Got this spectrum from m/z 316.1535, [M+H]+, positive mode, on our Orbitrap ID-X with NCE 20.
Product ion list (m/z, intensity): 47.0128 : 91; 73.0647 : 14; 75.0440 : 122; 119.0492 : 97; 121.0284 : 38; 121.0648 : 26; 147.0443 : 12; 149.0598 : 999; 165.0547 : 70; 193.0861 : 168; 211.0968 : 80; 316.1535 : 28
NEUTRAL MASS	315.1471
PRECURSOR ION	C18H22NO4+
FRAGMENTS	193.0861 C11H13O3+, 149.0598 C9H9O2+, 75.0440 C3H7O2+
FORMULA	C18H21NO4
RDBE	9
GROUPS	amide, methoxy, benzene ring
NAME	2-(2-ethoxyethoxy)-N-(2-methoxyphenyl)benzamide
SMILES	CCOCCOc1ccccc1C(=O)Nc1ccccc1OC
